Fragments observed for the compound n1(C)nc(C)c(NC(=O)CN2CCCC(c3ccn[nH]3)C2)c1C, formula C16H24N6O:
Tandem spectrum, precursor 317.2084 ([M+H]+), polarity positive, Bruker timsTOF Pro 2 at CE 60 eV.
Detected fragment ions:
77.039:7%, 80.050:13%, 81.045:80%, 82.066:23%, 93.057:5%, 94.065:19%,
95.060:21%, 107.061:16%, 108.081:5%, 119.061:11%, 121.076:100%, 133.076:8%,
135.092:32%, 136.090:9%, 149.095:14%, 164.119:48%
